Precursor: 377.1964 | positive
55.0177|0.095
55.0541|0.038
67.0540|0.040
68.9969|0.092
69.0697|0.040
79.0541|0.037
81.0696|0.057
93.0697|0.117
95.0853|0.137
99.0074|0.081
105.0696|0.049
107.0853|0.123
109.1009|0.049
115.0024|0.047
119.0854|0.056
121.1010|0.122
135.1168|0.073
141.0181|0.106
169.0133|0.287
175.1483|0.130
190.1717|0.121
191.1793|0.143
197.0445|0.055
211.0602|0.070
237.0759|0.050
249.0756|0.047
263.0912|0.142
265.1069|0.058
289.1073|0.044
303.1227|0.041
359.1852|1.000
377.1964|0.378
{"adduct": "[M+H]+", "neutral_mass": "376.1886", "candidate_formulas": "C21H28O6 (+1.4 ppm), C19H30F2O3S (+2.0 ppm), C17H32F4S2 (+2.6 ppm); 35 CHNOPSFCl formulas within 5 ppm", "formula": "C21H28O6", "fragments": "359.1852 C21H27O5+, 191.1793 C14H23+, 169.0133 C7H5O5+", "neutral_losses": "H2O (water) to 359.1852", "class": "Organoheterocyclic compounds / Naphthopyrans", "smiles": "CC12CCC3C(C)(C)C(O)CCC3(C)C1Cc1c(oc(C(=O)O)cc1=O)O2", "instrument": "Orbitrap ID-X", "collision_energy": "stepped or merged NCE 15/20/30/60"}
